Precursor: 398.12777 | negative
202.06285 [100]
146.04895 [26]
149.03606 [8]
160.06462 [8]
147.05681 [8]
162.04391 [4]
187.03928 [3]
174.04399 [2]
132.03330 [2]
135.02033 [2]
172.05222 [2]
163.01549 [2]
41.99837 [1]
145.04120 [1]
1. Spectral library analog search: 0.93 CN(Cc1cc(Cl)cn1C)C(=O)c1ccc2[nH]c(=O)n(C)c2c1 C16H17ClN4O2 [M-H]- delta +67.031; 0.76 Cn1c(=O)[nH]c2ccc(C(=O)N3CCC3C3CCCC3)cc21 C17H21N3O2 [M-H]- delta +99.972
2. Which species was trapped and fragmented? [M-H]-
3. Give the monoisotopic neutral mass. 399.1350
4. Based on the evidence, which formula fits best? C21H22ClN3O3
5. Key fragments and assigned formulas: 202.06285 C10H8N3O2-; 147.05681 C8H7N2O-
6. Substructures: amide, benzene ring, imidazole, aryl chloride
7. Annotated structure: Cn1c(=O)[nH]c2ccc(C(=O)NCC3(c4ccccc4Cl)CCOCC3)cc21
8. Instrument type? Orbitrap ID-X
9. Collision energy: NCE 60
